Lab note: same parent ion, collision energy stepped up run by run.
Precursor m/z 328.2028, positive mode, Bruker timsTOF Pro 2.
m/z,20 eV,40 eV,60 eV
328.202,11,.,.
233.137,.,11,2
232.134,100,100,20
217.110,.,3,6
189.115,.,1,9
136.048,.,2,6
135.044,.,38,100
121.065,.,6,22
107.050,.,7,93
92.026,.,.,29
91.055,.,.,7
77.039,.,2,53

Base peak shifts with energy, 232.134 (C14H18NO2+) first, then 135.044 (C8H7O2+) at the top of the ramp.
Question: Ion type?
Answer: [M+H]+
Question: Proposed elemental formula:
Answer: C19H25N3O2
Question: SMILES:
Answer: COc1cccc(C(=O)N2CCCCC2Cn2nc(C)cc2C)c1
